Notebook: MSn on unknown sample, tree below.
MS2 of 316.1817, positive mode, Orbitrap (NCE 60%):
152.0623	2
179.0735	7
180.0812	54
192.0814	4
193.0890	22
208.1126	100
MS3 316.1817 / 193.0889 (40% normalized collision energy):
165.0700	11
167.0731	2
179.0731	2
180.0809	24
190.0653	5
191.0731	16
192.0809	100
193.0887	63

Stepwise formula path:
C21H22N3+, minus C7H11N2 gives C14H11N+
1. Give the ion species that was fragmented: [M+H]+
2. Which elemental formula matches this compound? C21H21N3
3. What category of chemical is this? Indoles and derivatives / Carbazoles
4. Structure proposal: CCn1c2ccccc2c2cc(CNCc3ccccn3)ccc21
5. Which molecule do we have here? cmp-5
